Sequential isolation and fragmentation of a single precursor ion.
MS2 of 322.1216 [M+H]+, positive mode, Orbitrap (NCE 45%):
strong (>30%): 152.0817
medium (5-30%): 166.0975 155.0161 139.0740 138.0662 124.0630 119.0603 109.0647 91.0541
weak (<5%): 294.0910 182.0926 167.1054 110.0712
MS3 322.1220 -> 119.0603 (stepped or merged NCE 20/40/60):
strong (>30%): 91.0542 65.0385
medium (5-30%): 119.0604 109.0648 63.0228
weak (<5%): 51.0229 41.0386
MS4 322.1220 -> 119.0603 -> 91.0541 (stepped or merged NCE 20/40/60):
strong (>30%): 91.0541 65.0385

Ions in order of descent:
C15H20N3O3S+ -(C8H13NO3S)-> C7H7N2+ -(N2)-> C7H7+
1. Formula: C15H19N3O3S
2. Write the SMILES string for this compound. c1cc(C)ccc1S(=O)(=O)N(CC)c1nc(C)cc(OC)n1
